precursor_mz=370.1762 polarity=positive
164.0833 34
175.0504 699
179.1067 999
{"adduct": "[M+H]+", "neutral_mass": "369.1689", "formula": "C20H23N3O4", "fragments": "179.1067 C11H15O2+; 175.0504 C9H7N2O2+; 164.0833 C10H12O2+", "groups": "amide, methoxy, benzene ring, imidazole", "smiles": "COc1cc(C)c(C(C)NC(=O)c2ccc3[nH]c(=O)n(C)c3c2)cc1OC", "instrument": "Orbitrap ID-X", "collision_energy": "NCE 30"}
